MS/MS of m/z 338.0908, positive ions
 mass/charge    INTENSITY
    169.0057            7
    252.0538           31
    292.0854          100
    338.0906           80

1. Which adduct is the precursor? [M+H]+
2. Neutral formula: C15H16ClN3O4
3. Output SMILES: C(C)(C)(C(=O)O)n1cc(NC(=O)c2ccc(Cl)c(OC)c2)cn1
4. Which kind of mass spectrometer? Bruker timsTOF Pro 2
5. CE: 20 eV
6. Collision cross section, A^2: 186.2
